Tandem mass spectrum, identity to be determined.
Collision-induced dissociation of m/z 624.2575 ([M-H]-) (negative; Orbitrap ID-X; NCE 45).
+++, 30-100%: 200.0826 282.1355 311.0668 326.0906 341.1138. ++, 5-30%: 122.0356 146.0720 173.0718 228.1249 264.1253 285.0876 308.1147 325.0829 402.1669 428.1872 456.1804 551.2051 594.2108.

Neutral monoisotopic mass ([M-H]-): 624.2575 + 1.0073 = 625.2648 Da
Even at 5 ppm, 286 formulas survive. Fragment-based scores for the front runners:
C25H36F5N7O6 +0.1 ppm, 100%
C33H35N7O6 -0.2 ppm, 100%
C31H37F2N7O3S +0.2 ppm, 100%
Result: C33H35N7O6 (-0.2 ppm, RDBE 20). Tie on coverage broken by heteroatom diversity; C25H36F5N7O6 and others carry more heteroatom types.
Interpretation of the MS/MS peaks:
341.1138 C18H17N2O5-, loss of C15H17N5O
325.0829 C17H13N2O5-, loss of C16H21N5O
308.1147 C16H14N5O2-, loss of C17H20N2O4
282.1355 C15H16N5O-, loss of C18H18N2O5
173.0718 C10H9N2O-, loss of C23H25N5O5
Fragment-to-structure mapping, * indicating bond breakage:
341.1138 *C(=O)Nc1cc(NC(=O)c2cc(OC)c(OC)c(OC)c2)ccc1C
308.1147 *C(=O)c1cnc(Nc2ccc(C)c(NC(=O)C=C)c2)nc1NC
282.1355 *c1cnc(Nc2ccc(C)c(NC(=O)C=C)c2)nc1NC
173.0718 *Nc1ccc(C)c(NC(=O)C=C)c1
On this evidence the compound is CHMFL-BMX-078 (C33H35N7O6), SMILES Cc1ccc(Nc2ncc(C(=O)Nc3cc(NC(=O)c4cc(OC)c(OC)c(OC)c4)ccc3C)c(NC)n2)cc1NC(=O)C=C.
